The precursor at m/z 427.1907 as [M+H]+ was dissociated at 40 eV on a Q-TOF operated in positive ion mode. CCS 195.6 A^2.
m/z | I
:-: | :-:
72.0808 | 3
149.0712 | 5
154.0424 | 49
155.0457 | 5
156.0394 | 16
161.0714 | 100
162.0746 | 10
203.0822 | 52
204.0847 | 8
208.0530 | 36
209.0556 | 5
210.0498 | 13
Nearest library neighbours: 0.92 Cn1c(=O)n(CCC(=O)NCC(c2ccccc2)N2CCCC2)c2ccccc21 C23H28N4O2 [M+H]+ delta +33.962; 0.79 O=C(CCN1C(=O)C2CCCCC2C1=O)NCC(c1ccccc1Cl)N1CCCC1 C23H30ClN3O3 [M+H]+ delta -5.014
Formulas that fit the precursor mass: C17H31FN2O7S (-0.4 ppm), C21H26N6O2S (-0.9 ppm), C23H27ClN4O2 (+2.7 ppm), C20H31Cl2F3N2 (+4.2 ppm); 154 CHNOPSFCl formulas within 10 ppm
Which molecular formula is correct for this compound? C23H27ClN4O2
Label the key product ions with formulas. 203.0822 C11H11N2O2+; 161.0714 C9H9N2O+; 154.0424 C8H9ClN+
Give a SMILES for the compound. Cn1c(=O)n(CCC(=O)NCC(c2ccccc2Cl)N2CCCC2)c2ccccc21
